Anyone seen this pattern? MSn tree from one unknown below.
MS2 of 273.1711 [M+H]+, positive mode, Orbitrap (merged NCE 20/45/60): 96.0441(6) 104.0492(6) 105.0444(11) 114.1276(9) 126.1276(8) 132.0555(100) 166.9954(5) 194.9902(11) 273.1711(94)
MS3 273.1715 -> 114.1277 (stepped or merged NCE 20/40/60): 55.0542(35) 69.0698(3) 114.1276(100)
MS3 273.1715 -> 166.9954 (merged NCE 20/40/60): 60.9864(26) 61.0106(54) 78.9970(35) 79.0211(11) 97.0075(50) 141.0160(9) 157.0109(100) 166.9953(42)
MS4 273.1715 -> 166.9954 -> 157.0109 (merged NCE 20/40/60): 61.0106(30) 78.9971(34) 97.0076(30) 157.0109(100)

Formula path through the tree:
C15H21N4O+ -(C8H5N3O)-> C7H16N+
Formula: C15H20N4O
Smiles: n1(CC(=O)N2CCCCCCC2)ncc2cccnc21
